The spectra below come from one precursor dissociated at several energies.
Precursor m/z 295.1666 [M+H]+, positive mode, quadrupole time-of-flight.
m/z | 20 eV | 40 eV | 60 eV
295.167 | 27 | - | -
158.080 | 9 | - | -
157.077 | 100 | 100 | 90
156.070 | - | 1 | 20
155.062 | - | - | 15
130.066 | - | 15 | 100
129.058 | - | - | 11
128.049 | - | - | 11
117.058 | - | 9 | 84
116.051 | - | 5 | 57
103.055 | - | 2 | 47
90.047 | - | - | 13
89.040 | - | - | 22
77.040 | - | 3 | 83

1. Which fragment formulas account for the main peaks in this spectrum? 157.077 C10H9N2+; 156.070 C10H8N2+; 155.062 C10H7N2+; 128.049 C9H6N+; 77.040 C6H5+
2. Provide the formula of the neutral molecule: C16H18N6
3. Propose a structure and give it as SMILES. C1(NCc2ccn(-c3ccccc3)n2)CCc2ncnn2C1
4. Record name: N-[(1-phenyl-1H-pyrazol-3-yl)methyl]-5H,6H,7H,8H-[1,2,4]triazolo[1,5-a]pyridin-6-amine
